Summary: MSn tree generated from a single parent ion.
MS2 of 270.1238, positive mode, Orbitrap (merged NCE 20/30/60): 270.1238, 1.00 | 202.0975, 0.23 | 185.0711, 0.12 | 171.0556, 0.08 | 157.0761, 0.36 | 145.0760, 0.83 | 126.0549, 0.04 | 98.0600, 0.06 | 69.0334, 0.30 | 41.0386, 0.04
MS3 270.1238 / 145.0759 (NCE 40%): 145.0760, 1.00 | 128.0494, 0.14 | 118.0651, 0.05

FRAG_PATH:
C15H16N3O2+, minus C6H7NO2 gives C9H9N2+
1. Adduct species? [M+H]+
2. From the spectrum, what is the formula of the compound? C15H15N3O2
3. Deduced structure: n1cccc2c(NC(=O)CNC(=O)C3CC3)cccc12
